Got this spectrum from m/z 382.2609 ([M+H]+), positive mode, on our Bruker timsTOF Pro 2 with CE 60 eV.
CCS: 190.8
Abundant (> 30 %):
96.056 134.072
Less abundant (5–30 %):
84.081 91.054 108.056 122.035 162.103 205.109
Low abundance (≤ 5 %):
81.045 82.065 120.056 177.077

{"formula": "C22H31N5O", "smiles": "CCCC(CCc1ccccc1)NC(=O)N1CCC(Nc2cccnn2)CC1", "name": "N-(1-phenylhexan-3-yl)-4-[(pyridazin-3-yl)amino]piperidine-1-carboxamide"}
